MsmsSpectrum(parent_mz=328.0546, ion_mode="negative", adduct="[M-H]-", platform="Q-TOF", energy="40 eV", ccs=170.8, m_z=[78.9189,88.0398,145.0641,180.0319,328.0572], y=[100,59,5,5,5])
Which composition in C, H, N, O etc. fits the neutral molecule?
C14H20BrNO3
Elucidated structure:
COCC(=O)NCC(CO)Cc1cccc(Br)c1C
